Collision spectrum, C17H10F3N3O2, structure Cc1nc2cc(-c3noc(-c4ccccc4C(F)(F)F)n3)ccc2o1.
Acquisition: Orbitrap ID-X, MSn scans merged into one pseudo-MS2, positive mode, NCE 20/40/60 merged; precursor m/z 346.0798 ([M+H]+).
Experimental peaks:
**Big peaks (30-100%)** 175.0503	346.0793 [C17H11F3N3O2+]
**Mid-size peaks (5-30%)** 106.0286	159.0552	145.0258 [C7H4F3+]	78.0337	51.0229	173.0209	133.0521 [C8H7NO+]	90.0338 [C6H4N+]	173.0584 [C9H7N3O+]	43.0178
**Small peaks (0-5%)** 134.0236	77.0259	91.0415 [C6H5N+]	104.0255
